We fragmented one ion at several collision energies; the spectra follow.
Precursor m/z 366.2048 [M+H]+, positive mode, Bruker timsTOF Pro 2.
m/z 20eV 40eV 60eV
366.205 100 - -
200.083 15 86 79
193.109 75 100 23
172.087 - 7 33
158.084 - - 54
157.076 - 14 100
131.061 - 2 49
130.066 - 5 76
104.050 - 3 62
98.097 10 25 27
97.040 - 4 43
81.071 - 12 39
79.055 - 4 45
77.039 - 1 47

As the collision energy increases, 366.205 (C19H24N7O+) gives way to 157.076 (C10H9N2+) as the dominant ion.
Fragments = 200.083 C11H10N3O+, 193.109 C9H13N4O+, 172.087 C10H10N3+, 158.084 C10H10N2+, 157.076 C10H9N2+, 131.061 C8H7N2+, 104.050 C7H6N+, 98.097 C6H12N+
Formula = C19H23N7O
Name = N-(3-methyl-1-phenyl-1H-pyrazol-4-yl)-3-[(1H-1,2,3-triazol-1-yl)methyl]piperidine-1-carboxamide
Smiles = Cc1nn(-c2ccccc2)cc1NC(=O)N1CCCC(Cn2ccnn2)C1
